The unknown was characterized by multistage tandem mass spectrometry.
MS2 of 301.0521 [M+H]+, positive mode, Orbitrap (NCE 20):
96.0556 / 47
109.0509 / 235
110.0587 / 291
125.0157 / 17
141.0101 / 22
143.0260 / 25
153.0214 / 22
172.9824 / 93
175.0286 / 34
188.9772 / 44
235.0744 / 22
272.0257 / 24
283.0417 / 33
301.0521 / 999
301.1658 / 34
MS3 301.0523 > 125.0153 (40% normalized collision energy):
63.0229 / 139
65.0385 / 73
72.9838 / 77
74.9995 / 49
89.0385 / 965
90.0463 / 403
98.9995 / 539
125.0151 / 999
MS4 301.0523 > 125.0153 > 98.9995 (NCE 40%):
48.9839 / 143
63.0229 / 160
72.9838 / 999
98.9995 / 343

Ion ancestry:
C11H14ClN4O2S+ -(C4H8N4O2S)-> C7H6Cl+ -(C2H2)-> C5H4Cl+
FORMULA: C11H13ClN4O2S
SMILES: Cc1ccc(Cl)cc1S(=O)(=O)NCCc1ncn[nH]1
